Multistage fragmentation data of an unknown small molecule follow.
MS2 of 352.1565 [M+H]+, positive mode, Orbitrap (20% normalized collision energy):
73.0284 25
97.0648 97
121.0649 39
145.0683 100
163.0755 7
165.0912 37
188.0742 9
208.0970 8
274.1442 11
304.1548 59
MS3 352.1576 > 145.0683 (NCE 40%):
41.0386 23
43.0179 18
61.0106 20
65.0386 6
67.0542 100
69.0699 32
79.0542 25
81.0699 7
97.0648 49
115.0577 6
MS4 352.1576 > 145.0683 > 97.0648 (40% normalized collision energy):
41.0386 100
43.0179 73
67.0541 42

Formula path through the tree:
C18H26NO4S+ -(C11H13NO3)-> C7H13OS+ -(CH4S)-> C6H9O+
Q: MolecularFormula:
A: C18H25NO4S
Q: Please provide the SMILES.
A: CSC1(CNC(=O)C2OCCOC2c2ccccc2)CCOCC1
